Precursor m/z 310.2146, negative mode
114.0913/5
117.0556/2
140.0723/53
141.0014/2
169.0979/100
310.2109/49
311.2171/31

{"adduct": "[M-H]-", "neutral_mass": "311.2209", "candidate_formulas": "C16H29N3O3 (+3.2 ppm), C14H26FN7 (-4.8 ppm), C9H26FN9O2 (+8.1 ppm); 12 CHNOPSFCl formulas within 10 ppm", "formula": "C16H29N3O3", "rdbe": "4", "smiles": "CN(C)C(=O)C1(CNC(=O)NC2(CO)CCCC2)CCCC1", "name": "1-[({[1-(hydroxymethyl)cyclopentyl]carbamoyl}amino)methyl]-N,N-dimethylcyclopentane-1-carboxamide", "instrument": "Bruker timsTOF Pro 2", "collision_energy": "stepped 20/40 eV", "ccs": "178.4"}
